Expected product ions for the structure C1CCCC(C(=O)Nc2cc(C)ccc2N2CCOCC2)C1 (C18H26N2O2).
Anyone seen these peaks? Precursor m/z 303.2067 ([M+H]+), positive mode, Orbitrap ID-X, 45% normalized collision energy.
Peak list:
dominant, 30-100%: 83.0851 [C6H11+]
intermediate, 5-30%: 55.0540 [C4H7+], 193.1333 [C11H17N2O+], 202.1098 [C12H14N2O+]
minor, 0-5%: 303.2068 [C18H27N2O2+]
